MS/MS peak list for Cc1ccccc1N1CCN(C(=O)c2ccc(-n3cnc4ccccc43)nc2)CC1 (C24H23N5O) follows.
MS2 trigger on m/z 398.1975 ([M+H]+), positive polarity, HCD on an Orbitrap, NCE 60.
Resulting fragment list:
strong (>30%): 194.0712 [C12H8N3+] 195.0790 [C12H9N3+] 196.0868 [C12H10N3+] 222.0663 [C13H8N3O+] 224.0819 [C13H10N3O+]
medium (5-30%): 119.0601 [C7H7N2+] 155.0601 [C10H7N2+] 167.0602 [C11H7N2+] 209.0948 222.1032 [C14H12N3+] 238.0975 251.0928 [C14H11N4O+] 263.0927 [C15H11N4O+] 265.1085 [C15H13N4O+] 398.1979 [C24H24N5O+]
